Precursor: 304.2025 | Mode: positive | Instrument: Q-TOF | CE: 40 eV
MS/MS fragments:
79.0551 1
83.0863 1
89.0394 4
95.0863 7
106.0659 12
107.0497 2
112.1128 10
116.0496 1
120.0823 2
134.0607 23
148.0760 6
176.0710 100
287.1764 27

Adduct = [M+H]+
Precursor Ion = C17H26N3O2+
Formula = C17H25N3O2
Rdbe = 7
Groups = amide; primary amine; benzene ring; piperidine
Smiles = CC(=O)NCc1ccc(C(=O)N2CCCC(C)C2CN)cc1
Name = N-({4-[2-(aminomethyl)-3-methylpiperidine-1-carbonyl]phenyl}methyl)acetamide
